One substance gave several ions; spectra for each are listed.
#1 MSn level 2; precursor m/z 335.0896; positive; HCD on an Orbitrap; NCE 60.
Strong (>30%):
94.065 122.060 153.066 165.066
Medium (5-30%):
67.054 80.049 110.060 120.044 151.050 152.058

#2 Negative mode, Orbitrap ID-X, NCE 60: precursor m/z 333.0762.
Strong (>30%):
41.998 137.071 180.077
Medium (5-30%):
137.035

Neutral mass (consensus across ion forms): 334.0823 from 335.0896 as [M+H]+; 334.0835 from 333.0762 as [M-H]-
Molecular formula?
C15H15ClN4O3
Write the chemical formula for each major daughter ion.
from the [M-H]- precursor, 180.077 C8H10N3O2-; 137.071 C7H9N2O-; 137.035 C6H5N2O2-; 41.998 CNO-
Structure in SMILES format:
O=C(Nc1ccccc1Cl)N1CCC(c2cc(=O)[nH]c(=O)[nH]2)C1
